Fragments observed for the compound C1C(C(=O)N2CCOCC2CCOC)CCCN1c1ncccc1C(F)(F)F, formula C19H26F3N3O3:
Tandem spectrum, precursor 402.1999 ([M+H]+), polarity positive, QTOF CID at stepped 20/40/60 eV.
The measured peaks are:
[144.0258; 16 / 164.0321; 13 / 175.0483; 17 = C7H6F3N2+ / 201.0636; 20 = C9H8F3N2+ / 229.0950; 53 = C11H12F3N2+ / 237.0837; 20 = C12H11F2N2O+ / 257.0900; 79 = C12H12F3N2O+ / 402.2010; 100 = C19H27F3N3O3+]
Ion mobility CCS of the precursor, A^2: 187.1
